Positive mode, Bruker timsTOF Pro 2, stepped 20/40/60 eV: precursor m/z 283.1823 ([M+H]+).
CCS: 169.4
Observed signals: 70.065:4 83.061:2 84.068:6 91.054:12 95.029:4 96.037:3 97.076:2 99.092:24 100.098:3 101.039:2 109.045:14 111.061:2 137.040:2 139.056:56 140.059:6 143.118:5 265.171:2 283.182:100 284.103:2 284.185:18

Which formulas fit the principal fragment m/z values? 139.056 C8H8FO+; 109.045 C7H6F+; 99.092 C5H11N2+. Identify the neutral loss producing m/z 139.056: C7H16N2O. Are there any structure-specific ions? 109.045 = fluorobenzyl; 91.054 = benzyl/tropylium. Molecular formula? C15H23FN2O2. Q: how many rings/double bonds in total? 5. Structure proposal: CC(O)CN1CCN(Cc2cc(CO)ccc2F)CC1.
